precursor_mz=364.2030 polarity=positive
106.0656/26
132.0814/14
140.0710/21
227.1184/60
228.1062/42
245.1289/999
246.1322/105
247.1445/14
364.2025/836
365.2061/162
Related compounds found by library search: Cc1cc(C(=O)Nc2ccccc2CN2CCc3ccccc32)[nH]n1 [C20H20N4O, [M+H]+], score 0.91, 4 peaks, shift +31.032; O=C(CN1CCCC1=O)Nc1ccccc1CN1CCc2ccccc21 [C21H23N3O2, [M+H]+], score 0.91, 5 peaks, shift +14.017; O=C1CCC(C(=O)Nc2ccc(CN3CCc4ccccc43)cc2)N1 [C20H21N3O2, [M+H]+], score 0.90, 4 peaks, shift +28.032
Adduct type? [M+H]+
Candidate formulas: C15H30F4NO2P (+1.9 ppm), C22H25N3O2 (+2.9 ppm), C15H22FN9O (+7.1 ppm), C12H29N9S2 (-8.3 ppm); 41 CHNOPSFCl formulas within 10 ppm
Write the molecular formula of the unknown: C22H25N3O2
Annotate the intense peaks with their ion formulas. 245.1289 C14H17N2O2+, 227.1184 C14H15N2O+
Which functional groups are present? amide; lactam; aniline nitrogen; benzene ring
Proper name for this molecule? N-{2-[(2,3-dihydro-1H-indol-1-yl)methyl]phenyl}-2-methyl-6-oxopiperidine-4-carboxamide
Top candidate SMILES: C1C(=O)NC(C)CC1C(=O)Nc1ccccc1CN1CCc2ccccc21
Which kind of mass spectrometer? Bruker timsTOF Pro 2
Energy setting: 20 eV
